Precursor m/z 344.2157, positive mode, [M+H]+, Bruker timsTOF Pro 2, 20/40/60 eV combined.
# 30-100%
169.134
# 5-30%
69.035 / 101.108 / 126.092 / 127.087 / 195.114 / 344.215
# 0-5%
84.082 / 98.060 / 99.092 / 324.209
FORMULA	C17H27F2N3O2
GROUPS	amide; urea
SMILES	C1(C(=O)N2CCCN(C(=O)NCC3CCC(F)(F)CC3)CC2)CC1
